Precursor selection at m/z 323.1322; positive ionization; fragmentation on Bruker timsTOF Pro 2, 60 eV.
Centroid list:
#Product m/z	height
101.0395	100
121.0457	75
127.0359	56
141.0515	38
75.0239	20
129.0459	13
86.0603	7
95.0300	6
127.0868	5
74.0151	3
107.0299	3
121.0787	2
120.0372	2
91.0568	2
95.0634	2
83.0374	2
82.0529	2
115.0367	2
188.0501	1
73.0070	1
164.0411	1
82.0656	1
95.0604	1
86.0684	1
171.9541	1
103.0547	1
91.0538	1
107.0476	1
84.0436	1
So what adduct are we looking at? [M+H]+. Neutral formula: C15H16F2N4O2. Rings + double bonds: 9. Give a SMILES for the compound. O=C(CCc1cc(F)ccc1F)NC1COCC1n1ccnn1.
